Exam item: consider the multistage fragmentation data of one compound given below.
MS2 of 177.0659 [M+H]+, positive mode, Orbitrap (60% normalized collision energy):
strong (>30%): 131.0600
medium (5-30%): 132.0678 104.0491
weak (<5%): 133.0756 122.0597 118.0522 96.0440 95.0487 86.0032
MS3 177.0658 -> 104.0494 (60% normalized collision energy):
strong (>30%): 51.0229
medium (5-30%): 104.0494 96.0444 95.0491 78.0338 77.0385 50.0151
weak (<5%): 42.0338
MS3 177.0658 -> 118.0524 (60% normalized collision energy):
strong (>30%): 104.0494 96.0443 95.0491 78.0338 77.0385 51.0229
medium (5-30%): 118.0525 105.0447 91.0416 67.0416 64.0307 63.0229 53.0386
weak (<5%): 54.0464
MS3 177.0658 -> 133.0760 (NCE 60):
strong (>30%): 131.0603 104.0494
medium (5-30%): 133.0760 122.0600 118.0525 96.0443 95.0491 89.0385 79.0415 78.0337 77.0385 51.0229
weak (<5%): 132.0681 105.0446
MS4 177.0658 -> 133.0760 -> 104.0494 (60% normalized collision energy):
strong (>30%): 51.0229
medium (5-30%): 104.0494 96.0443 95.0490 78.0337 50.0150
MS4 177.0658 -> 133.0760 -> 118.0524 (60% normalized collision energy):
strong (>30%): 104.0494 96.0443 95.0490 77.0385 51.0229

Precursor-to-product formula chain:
C9H9N2O2+ -(C2H3O2)-> C7H6N2+
C9H9N2O2+ -(CO2)-> C8H9N2+ -(CH3N)-> C7H6N+
C9H9N2O2+ -(CO2)-> C8H9N2+ -(CH3)-> C7H6N2+
Which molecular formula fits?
C9H8N2O2
Write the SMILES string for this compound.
O=C(O)Cc1c[nH]c2ncccc12
